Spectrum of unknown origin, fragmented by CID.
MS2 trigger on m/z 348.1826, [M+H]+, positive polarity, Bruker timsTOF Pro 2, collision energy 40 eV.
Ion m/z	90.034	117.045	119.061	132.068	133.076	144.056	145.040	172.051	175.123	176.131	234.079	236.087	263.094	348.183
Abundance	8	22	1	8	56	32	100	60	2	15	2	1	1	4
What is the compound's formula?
C20H21N5O
Can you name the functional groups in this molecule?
amide, aniline nitrogen, benzene ring
Best-matching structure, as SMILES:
CC(C)C1CN(C(=O)c2cccc(-n3cncn3)c2)c2ccccc2N1
Annotated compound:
3-(propan-2-yl)-1-[3-(1H-1,2,4-triazol-1-yl)benzoyl]-1,2,3,4-tetrahydroquinoxaline
